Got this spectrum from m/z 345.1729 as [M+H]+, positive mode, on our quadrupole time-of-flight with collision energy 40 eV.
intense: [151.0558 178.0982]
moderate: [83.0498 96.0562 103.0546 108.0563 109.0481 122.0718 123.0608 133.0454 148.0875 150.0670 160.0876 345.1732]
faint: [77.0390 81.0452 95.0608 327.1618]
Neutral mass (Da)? 344.1649. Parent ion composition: C18H22FN4O2+. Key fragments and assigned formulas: 151.0558 C9H8FO+; 133.0454 C9H6F+; 96.0562 C4H6N3+. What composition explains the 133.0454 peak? C9H6F+. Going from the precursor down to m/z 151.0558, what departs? C9H14N4O. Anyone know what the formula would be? C18H21FN4O2. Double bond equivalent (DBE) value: 10. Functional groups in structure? amide; benzene ring; pyrimidine; aryl fluoride. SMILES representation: CCc1ccc(F)cc1C(=O)NC1CCOCC1Nc1ccncn1.
